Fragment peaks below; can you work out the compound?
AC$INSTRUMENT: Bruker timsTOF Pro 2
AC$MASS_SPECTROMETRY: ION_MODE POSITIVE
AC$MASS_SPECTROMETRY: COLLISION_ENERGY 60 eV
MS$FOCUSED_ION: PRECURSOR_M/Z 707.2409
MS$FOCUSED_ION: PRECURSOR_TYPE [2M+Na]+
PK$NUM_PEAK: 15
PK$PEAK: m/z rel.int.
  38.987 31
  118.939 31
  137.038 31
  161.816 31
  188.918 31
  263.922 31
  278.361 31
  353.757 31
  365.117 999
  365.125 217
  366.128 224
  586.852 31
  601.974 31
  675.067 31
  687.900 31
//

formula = C16H18N6OS
groups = nitrile; urea; pyridine; piperazine; thiazole
smiles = Cc1csc(CNC(=O)N2CCN(c3cc(C#N)ccn3)CC2)n1
